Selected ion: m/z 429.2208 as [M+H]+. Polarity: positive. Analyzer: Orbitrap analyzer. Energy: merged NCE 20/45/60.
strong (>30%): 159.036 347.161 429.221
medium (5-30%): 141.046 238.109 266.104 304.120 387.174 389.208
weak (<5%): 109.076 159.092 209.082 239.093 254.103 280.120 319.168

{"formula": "C22H26F2N6O", "smiles": "C(C)(C)n1c(N2CC3CN(C(=O)c4cn(C)nc4C(F)F)CC3C2)nc2ccccc21"}
